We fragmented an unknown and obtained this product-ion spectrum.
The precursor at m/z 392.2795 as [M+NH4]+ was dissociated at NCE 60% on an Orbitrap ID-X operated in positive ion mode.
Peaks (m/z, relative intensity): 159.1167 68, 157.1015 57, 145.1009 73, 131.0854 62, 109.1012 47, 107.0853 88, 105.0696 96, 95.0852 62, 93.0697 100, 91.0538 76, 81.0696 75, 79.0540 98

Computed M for [M+NH4]+: 392.2795 - 18.0338 = 374.2457
Taking C23H34O4 from the 14 candidates at 5 ppm (-0.1 ppm error, RDBE 7).
My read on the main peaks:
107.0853 C8H11+, loss of C15H27NO4
105.0696 C8H9+, loss of C15H29NO4
93.0697 C7H9+, loss of C16H29NO4
91.0538 C7H7+, loss of C16H31NO4
79.0540 C6H7+, loss of C17H31NO4
Compound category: Steroids and steroid derivatives / Steroid lactones
Common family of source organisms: Apocynaceae
Result: Uzarigenin | C23H34O4 | CC12CCC(O)CC1CCC1C2CCC2(C)C(C3=CC(=O)OC3)CCC12O
